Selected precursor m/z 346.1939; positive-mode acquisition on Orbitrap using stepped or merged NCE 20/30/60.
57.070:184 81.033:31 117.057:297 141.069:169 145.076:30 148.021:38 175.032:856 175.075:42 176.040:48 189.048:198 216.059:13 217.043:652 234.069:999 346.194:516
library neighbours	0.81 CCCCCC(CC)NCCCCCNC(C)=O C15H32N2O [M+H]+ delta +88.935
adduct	[M+H]+
formula	C19H27N3OS
diagnostic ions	57.070 = butyl cation
smiles	CC(C)(C)CC(C)(C)NC(=O)CSc1ncc(-c2ccccc2)[nH]1
